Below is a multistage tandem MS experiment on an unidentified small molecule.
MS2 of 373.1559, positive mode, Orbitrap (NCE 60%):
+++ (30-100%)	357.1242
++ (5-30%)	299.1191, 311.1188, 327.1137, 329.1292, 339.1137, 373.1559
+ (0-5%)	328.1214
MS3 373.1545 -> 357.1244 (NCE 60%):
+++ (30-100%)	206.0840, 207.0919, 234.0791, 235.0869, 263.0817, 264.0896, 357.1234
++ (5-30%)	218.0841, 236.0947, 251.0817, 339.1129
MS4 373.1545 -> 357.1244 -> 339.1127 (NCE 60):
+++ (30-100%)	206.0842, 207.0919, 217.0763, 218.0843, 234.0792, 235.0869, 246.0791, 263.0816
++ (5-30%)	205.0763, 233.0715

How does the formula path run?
C23H21N2O3+ -(CH4)-> C22H17N2O3+ -(H2O)-> C22H15N2O2+
ADDUCT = [M+H]+
FORMULA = C23H20N2O3
CLASS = Benzenoids > Benzene and substituted derivatives > Diphenylethers
SMILES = COc1cc2nccc(Nc3cccc(Oc4ccccc4)c3)c2cc1OC
